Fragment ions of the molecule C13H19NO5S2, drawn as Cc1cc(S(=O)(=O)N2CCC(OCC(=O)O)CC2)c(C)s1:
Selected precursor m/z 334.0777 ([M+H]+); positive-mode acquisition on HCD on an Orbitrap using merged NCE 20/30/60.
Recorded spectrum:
strong (>30%): 111.026 [C6H7S+] 174.988 [C6H7O2S2+] 204.015 [C7H10NO2S2+] 258.062 [C11H16NO2S2+]
medium (5-30%): 67.054 [C5H7+] 78.046 [C6H6+] 82.065 [C5H8N+] 84.081 [C5H10N+] 95.049 [C6H7O+] 127.021
weak (<5%): 44.979
